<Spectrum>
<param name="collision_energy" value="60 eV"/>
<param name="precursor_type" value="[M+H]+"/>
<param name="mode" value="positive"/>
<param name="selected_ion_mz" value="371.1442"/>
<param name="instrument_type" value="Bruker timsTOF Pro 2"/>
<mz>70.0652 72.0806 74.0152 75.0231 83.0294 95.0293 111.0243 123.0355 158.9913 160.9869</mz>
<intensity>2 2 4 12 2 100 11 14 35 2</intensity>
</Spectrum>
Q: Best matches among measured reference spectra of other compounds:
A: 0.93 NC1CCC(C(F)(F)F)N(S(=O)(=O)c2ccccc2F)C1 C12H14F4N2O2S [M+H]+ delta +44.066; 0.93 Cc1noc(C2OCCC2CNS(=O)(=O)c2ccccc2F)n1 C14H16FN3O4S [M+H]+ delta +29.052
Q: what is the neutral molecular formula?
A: C17H23FN2O4S
Q: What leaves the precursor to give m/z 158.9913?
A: C11H20N2O2
Q: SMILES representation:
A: CC(NS(=O)(=O)c1ccccc1F)C(=O)N(CC1CCOC1)C1CC1
Q: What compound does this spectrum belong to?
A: (2S)-N-cyclopropyl-2-(2-fluorobenzenesulfonamido)-N-[(oxolan-3-yl)methyl]propanamide
